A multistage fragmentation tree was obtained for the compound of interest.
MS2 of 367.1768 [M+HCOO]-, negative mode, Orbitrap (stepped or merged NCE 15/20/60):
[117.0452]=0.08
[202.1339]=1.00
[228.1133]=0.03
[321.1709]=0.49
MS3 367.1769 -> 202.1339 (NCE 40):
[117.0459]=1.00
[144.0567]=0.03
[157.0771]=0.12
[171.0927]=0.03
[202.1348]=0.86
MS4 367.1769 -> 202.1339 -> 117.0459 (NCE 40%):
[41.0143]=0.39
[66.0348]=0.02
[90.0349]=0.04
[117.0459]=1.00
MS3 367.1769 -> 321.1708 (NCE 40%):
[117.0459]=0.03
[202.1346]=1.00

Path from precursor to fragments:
C20H23N4O3- -(C8H7NO3)-> C12H16N3- -(C5H11N)-> C7H5N2-
C20H23N4O3- -(CH2O2)-> C19H21N4O-
{"formula": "C19H22N4O", "smiles": "CCC(C)C(NC(=O)Nc1ccccc1)c1nc2ccccc2[nH]1"}
